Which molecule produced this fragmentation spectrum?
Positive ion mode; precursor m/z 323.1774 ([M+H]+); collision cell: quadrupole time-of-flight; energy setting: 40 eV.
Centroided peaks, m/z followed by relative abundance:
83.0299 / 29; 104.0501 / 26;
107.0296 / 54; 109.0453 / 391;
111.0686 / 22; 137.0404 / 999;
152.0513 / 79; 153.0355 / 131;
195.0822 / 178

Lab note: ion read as [M+H]+, so M = 323.1774 - 1.0073 = 322.1701 Da.
10 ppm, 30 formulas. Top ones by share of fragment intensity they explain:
C17H23FN2O3 +2.6 ppm, 100%
C20H22N2O2 +6.2 ppm, 75%
C22H23FO -9.8 ppm, 93%
The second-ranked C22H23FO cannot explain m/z 152.0513, whereas C17H23FN2O3 assigns it as C8H7FNO+.
C17H23FN2O3 was retained as the molecular formula: +2.6 ppm, RDBE 7, best fragment agreement.
Interpreting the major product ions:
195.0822 C11H12FO2+, loss of C6H12N2O
153.0355 C8H6FO2+, loss of C9H18N2O
152.0513 C8H7FNO+, loss of C9H17NO2
137.0404 C8H6FO+, loss of C9H18N2O2
109.0453 C7H6F+, loss of C10H18N2O3; fluorobenzyl
107.0296 C7H4F+, loss of C10H20N2O3
Q: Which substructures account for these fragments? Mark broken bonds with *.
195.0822 *C(=O)c1ccc(F)c(COC(C)C)c1
153.0355 *OCc1cc(C(*)=O)ccc1F
152.0513 *Cc1cc(C(=O)N*)ccc1F
137.0404 *Cc1cc(C(*)=O)ccc1F
Best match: CC(C)OCc1cc(C(=O)NC2CCC(=O)NC2C)ccc1F [C17H23FN2O3]
